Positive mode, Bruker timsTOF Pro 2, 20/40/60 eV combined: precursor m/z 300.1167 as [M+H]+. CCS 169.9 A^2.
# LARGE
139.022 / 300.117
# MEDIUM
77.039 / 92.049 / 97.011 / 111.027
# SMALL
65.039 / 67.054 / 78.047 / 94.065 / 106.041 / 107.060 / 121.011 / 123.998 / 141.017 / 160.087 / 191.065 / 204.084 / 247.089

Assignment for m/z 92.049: C6H6N+. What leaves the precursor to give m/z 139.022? C9H11N3. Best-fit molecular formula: C16H17N3OS. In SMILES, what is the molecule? CCc1ccsc1C(=O)N(CCC#N)Cc1cccnc1.
